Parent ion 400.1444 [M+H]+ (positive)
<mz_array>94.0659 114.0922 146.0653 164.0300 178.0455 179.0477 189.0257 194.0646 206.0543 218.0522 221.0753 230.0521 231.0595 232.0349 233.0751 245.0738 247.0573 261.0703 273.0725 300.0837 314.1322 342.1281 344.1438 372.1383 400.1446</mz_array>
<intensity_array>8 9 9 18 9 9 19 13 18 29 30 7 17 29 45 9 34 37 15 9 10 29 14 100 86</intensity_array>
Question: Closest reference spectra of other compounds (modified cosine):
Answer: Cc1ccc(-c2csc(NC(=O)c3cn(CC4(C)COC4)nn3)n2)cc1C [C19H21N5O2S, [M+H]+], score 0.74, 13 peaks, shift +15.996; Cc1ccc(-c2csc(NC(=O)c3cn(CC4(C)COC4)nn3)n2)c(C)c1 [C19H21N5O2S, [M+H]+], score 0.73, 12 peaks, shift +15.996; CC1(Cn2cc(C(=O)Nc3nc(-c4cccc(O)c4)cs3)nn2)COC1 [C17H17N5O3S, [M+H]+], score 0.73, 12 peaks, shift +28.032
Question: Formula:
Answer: C19H21N5O3S
Question: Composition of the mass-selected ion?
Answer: C19H22N5O3S+
Question: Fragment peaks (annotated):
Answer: 231.0595 C12H11N2OS+, 221.0753 C11H13N2OS+, 218.0522 C9H8N5S+
Question: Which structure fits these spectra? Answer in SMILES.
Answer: COc1ccc(C)cc1-c1csc(NC(=O)c2cn(CC3(C)COC3)nn2)n1
Question: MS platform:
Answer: Bruker timsTOF Pro 2
Question: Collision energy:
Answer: stepped 20/40/60 eV
Question: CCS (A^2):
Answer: 202.6
